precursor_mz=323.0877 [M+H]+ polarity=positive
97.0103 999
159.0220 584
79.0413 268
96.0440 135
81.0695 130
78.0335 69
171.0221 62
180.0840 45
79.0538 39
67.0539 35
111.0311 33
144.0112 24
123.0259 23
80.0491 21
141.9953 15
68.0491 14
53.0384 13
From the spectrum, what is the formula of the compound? C15H18N2O2S2. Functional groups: sulfonamide, pyridine, thiophene. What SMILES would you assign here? C1(CNS(=O)(=O)c2cccnc2)(c2ccsc2)CCCC1. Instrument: Orbitrap ID-X. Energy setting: NCE 60%.
